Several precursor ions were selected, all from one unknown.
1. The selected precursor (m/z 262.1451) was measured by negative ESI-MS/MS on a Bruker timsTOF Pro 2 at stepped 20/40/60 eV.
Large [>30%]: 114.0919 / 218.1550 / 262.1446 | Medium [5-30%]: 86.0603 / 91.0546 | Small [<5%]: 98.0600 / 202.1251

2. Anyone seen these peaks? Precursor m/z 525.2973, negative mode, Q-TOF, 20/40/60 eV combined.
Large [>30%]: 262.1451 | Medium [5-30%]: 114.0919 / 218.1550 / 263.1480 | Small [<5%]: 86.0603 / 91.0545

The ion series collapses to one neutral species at 263.1524 from 262.1451 as [M-H]-, 263.1523 from 525.2973 as [2M-H]-.
1. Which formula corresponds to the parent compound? C15H21NO3
2. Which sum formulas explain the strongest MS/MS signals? from the [M-H]- precursor, 218.1550 C14H20NO-, 202.1251 C13H16NO-, 114.0919 C6H12NO-, 91.0546 C7H7-, 86.0603 C4H8NO-
3. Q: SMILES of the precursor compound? CCC(CC)C(=O)NCCc1cccc(C(=O)O)c1
